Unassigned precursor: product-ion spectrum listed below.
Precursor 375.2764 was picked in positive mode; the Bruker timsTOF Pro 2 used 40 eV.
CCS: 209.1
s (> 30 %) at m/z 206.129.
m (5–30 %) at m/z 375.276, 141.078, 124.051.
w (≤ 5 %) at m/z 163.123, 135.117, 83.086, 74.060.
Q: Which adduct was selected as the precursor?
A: [M+H]+
Q: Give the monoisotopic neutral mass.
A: 374.2682
Q: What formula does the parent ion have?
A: C21H35N4O2+
Q: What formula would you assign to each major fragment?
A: 206.129 C11H16N3O+, 141.078 C5H9N4O+, 124.051 C5H6N3O+, 74.060 C3H8NO+
Q: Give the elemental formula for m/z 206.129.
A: C11H16N3O+
Q: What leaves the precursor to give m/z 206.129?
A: C10H19NO
Q: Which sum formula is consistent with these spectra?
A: C21H34N4O2
Q: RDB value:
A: 7
Q: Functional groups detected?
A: urea, pyrazole
Q: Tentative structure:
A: Cn1cc(NC(=O)NC2CCOC3(CCCCC3)C2)c(C2CCCCC2)n1
